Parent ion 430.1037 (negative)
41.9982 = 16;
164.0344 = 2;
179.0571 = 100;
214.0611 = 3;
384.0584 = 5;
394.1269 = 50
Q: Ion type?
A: [M+Cl]-
Q: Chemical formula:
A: C18H17N7O4
Q: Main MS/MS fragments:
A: 394.1269 C18H16N7O4-, 179.0571 C7H7N4O2-, 41.9982 CNO-
Q: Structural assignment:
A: Cn1ccnc1C1(CNC(=O)c2ccc(-n3cc[nH]c3=O)cc2)NC(=O)NC1=O
Q: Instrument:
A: Orbitrap ID-X, MSn scans merged into one pseudo-MS2
Q: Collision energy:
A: stepped or merged NCE 15/20/40/60
